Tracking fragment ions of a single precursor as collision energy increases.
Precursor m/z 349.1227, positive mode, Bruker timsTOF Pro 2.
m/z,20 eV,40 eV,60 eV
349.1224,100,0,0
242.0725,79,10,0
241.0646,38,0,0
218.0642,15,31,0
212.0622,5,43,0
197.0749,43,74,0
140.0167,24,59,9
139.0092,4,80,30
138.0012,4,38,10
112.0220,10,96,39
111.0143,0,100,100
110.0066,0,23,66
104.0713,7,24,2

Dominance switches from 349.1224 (C17H21N2O4S+) to 111.0143 (C5H5NS+) across the collision energy range.
Which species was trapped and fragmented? [M+H]+
Candidate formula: C17H20N2O4S
Compound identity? N-[(1,3-dioxolan-4-yl)methyl]-2-{2-[(4-methylphenoxy)methyl]-1,3-thiazol-4-yl}acetamide
Proposed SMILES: Cc1ccc(OCc2nc(CC(=O)NCC3COCO3)cs2)cc1
